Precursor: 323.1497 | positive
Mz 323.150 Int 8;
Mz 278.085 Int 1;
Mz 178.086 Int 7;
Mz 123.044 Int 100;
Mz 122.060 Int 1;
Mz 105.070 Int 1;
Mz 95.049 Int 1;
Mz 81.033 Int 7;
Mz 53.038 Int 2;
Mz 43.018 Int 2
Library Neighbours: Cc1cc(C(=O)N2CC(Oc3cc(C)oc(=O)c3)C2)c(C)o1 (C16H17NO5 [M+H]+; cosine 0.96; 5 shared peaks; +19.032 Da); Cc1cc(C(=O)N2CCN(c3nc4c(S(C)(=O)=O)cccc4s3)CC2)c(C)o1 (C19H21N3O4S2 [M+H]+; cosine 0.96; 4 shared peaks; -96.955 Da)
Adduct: [M+H]+
Candidate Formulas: C15H22ClF3N2 (+0.2 ppm), C18H18N4O2 (-1.7 ppm), C17H22O6 (+2.4 ppm), C15H24F2O3S (+3.1 ppm), C12H24Cl2N6 (-4.7 ppm); 20 CHNOPSFCl formulas within 5 ppm
Formula: C18H18N4O2
Rdbe: 12
Smiles: N1(C(=O)c2cc(C)oc2C)CC(n2cc(-c3ccccc3)nn2)C1
Instrument: Orbitrap ID-X
Collision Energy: merged NCE 20/30/60
